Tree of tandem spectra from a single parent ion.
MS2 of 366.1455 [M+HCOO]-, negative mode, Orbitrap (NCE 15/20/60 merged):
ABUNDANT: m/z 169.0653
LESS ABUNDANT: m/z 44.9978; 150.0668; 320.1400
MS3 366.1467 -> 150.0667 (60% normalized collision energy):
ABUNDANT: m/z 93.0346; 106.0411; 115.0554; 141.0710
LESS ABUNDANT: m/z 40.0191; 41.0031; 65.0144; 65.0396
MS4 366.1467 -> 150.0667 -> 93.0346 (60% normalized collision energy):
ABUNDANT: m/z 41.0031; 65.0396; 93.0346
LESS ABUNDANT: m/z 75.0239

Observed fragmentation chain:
C20H20N3O4- -(C13H12O3)-> C7H8N3O- -(CH3N3)-> C6H5O-
1. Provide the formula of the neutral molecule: C19H19N3O2
2. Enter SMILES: Cc1cc(C(=O)NCCOc2ccccc2-c2ccccc2)n[nH]1
